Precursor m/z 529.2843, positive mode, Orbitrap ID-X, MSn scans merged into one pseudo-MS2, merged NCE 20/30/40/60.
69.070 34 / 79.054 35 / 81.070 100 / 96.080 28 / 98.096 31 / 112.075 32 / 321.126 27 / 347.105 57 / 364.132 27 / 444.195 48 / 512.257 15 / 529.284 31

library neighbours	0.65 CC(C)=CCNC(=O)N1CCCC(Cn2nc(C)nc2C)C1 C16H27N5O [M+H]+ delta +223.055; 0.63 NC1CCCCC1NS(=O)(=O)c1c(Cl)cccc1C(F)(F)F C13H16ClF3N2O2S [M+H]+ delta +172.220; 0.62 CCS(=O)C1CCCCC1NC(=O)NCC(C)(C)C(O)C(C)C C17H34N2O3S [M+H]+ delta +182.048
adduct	[M+H]+
candidate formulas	C29H33FN8O (+1.7 ppm), C22H42ClF5N2O4 (+3.2 ppm), C18H41FN10O3S2 (-3.5 ppm); 124 CHNOPSFCl formulas within 5 ppm
formula	C29H33FN8O
fragments	444.195 C24H23FN7O+, 347.105 C18H12FN6O+, 81.070 C6H9+
smiles	NC1CCC(Nc2nc(Nc3ccc(C(=O)N4CCCCC4)cc3)c3ncn(-c4cccc(F)c4)c3n2)CC1
name	Purfalcamine
